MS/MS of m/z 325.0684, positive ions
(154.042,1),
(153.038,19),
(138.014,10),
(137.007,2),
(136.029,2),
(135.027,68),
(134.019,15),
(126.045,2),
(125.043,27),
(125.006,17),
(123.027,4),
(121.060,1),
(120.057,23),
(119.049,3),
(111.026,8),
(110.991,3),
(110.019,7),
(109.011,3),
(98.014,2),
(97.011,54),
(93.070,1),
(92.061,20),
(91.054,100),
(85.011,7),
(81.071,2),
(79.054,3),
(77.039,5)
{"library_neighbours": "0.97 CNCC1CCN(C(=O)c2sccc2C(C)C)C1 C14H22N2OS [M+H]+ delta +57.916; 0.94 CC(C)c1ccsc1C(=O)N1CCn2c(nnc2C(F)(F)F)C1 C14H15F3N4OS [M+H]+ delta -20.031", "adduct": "[M+H]+", "formula": "C14H16N2O3S2", "precursor_ion": "C14H17N2O3S2+", "fragments": "153.038 C8H9OS+; 138.014 C7H6OS+; 135.027 C8H7S+; 134.019 C8H6S+; 125.043 C7H9S+", "groups": "ester; amide; methoxy; thiophene; thiazole", "smiles": "COC(=O)Cc1csc(NC(=O)c2sccc2C(C)C)n1", "name": "methyl 2-{2-[3-(propan-2-yl)thiophene-2-amido]-1,3-thiazol-4-yl}acetate", "instrument": "Bruker timsTOF Pro 2", "collision_energy": "60 eV", "ccs": "177.2"}
